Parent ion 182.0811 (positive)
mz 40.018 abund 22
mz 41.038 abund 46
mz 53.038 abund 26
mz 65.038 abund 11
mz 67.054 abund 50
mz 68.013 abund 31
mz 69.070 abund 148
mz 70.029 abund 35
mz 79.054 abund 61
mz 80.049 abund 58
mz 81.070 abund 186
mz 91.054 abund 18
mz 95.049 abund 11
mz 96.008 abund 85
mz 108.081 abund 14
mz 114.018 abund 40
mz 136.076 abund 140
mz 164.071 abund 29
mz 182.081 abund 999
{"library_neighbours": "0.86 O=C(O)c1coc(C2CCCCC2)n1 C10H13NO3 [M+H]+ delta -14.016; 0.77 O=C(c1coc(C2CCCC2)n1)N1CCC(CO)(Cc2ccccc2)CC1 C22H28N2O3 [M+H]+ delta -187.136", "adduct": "[M+H]+", "formula": "C9H11NO3", "fragments": "136.076 C8H10NO+, 114.018 C4H4NO3+, 96.008 C4H2NO2+, 80.049 C5H6N+, 70.029 C3H4NO+, 69.070 C5H9+, 67.054 C5H7+, 41.038 C3H5+", "rdbe": "5", "smiles": "C1CCC(c2nc(C(=O)O)co2)C1", "instrument": "Orbitrap ID-X, MSn scans merged into one pseudo-MS2", "collision_energy": "stepped or merged NCE 20/40/45/60"}
